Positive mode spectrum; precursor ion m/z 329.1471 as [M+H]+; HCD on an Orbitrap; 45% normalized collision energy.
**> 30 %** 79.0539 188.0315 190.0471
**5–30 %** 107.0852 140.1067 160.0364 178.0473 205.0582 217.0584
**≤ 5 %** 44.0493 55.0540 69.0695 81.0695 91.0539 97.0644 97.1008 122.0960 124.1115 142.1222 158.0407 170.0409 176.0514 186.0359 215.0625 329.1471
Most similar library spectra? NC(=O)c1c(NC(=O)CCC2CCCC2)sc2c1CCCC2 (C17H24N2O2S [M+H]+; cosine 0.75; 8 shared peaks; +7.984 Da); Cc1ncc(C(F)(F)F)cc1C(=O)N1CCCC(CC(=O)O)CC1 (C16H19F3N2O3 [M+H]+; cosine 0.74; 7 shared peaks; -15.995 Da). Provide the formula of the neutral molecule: C16H19F3N2O2. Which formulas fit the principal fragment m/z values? 217.0584 C9H8F3N2O+; 205.0582 C8H8F3N2O+; 190.0471 C8H7F3NO+; 188.0315 C8H5F3NO+; 160.0364 C7H5F3N+; 140.1067 C8H14NO+; 107.0852 C8H11+; 79.0539 C6H7+. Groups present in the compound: amide, alcohol, pyridine, pyrrolidine, trifluoromethyl. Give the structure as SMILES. Cc1nc(C(F)(F)F)ccc1C(=O)N1CCC(O)C12CCCC2.
